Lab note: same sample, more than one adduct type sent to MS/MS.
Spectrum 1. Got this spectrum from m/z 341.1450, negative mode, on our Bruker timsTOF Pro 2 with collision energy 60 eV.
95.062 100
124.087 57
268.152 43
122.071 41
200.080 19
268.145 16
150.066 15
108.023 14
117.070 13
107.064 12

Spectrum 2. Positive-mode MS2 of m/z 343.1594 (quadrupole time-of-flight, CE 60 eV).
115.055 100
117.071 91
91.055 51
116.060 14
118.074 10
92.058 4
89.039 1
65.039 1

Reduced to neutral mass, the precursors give 342.1523 from 341.1450 as [M-H]-, 342.1521 from 343.1594 as [M+H]+.
Chemical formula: C18H22N4OS
What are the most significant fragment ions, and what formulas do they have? from the [M-H]- precursor, 117.070 C9H9-; 95.062 C5H7N2-
Best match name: N-(3-methyl-1,2,4-thiadiazol-5-yl)-1-(1-phenylcyclopropanecarbonyl)piperidin-3-amine
Tentative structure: Cc1nsc(NC2CCCN(C(=O)C3(c4ccccc4)CC3)C2)n1
